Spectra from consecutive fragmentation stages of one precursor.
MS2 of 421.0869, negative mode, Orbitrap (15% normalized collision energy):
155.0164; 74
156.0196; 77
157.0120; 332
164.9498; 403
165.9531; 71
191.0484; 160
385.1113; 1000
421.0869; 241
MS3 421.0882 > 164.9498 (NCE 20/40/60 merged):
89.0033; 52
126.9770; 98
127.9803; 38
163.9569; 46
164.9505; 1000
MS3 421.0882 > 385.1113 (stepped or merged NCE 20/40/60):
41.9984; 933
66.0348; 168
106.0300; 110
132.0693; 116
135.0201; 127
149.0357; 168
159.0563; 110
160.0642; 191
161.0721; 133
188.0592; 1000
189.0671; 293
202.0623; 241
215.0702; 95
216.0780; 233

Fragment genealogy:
C19H16ClF2N4O3- -(ClH)-> C19H15F2N4O3-
- Name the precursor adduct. [M+Cl]-
- From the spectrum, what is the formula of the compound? C19H16F2N4O3
- Resolved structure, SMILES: O=C(Cn1cc(-c2nc(C3CC3)no2)ccc1=O)NCc1ccc(F)cc1F
